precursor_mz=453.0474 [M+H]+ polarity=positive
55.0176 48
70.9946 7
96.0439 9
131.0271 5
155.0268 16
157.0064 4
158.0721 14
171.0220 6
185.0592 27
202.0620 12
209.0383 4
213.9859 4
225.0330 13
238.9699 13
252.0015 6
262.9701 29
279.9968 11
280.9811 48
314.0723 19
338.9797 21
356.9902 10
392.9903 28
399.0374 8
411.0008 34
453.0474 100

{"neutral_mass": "452.0405", "formula": "C19H21BrN2O4S", "fragments": "411.0008 C16H16BrN2O4S+, 392.9903 C16H14BrN2O3S+, 280.9811 C12H10BrO3+, 262.9701 C12H8BrO2+, 55.0176 C3H3O+", "smiles": "CC(C)OC(=O)C1=C(C)N=C2SCCC(=O)N2C1c1cc(Br)ccc1OC", "instrument": "Orbitrap ID-X", "collision_energy": "stepped or merged NCE 20/30/60"}
